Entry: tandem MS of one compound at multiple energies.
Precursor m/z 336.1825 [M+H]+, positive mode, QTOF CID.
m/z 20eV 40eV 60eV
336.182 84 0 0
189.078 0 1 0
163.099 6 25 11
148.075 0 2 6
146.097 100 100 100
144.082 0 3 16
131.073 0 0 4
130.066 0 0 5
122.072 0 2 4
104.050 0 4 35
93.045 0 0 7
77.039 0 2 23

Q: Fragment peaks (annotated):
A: 163.099 C8H11N4+, 146.097 C10H12N+, 144.082 C10H10N+, 104.050 C7H6N+, 77.039 C6H5+
Q: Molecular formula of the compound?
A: C19H21N5O
Q: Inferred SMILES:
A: c1(NC(=O)C2CCCN2c2ccccc2)cnc2c(c1)c(C)nn2C
